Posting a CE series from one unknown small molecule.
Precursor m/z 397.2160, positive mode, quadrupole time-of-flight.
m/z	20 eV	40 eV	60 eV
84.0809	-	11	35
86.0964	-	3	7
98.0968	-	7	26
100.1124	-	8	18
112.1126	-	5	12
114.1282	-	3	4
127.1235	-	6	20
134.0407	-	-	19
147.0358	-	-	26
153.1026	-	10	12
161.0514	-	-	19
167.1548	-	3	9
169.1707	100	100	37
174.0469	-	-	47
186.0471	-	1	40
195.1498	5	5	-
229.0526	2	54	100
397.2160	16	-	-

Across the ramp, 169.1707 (C10H21N2+) is the base peak at the low end and 229.0526 (C11H6FN4O+) at the high end.
Q: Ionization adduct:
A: [M+H]+
Q: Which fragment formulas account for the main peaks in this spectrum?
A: 229.0526 C11H6FN4O+; 186.0471 C10H5FN3+; 174.0469 C9H5FN3+; 169.1707 C10H21N2+; 161.0514 C9H6FN2+; 153.1026 C8H13N2O+; 127.1235 C7H15N2+; 112.1126 C7H14N+
Q: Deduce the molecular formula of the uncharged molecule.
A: C21H25FN6O
Q: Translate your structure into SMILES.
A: CC1CN(C(=O)Nc2ccn(-c3cccc(F)c3C#N)n2)CCN(C2CCC2)C1
